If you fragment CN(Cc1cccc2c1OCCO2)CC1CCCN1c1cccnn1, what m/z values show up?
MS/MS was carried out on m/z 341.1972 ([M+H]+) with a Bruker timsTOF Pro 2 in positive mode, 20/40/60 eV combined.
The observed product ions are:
162.103 100 C9H12N3+
341.198 37 C19H25N4O2+
149.060 24 C9H9O2+
120.056 9 C6H6N3+
134.072 5 C7H8N3+
77.039 4 C6H5+
108.056 3 C5H6N3+
105.034 3 C7H5O+
121.064 2 C8H9O+
91.054 2 C7H7+
103.054 2 C8H7+
CCS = 174.6
